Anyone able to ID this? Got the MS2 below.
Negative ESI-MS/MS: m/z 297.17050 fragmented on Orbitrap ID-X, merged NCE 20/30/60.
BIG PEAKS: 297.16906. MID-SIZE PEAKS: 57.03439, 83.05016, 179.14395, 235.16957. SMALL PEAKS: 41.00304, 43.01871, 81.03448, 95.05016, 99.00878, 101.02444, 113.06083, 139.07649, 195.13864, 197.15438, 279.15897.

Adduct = [M-H]-
Formula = C16H26O5
Class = Fatty Acyls / Fatty acids and conjugates
Name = 4-Epi-7-epi-brefeldin A seco-acid
Smiles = C(=CCCCC(C)O)C1CC(O)CC1C(O)C=CC(=O)O
Reported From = Penicillium dodgei
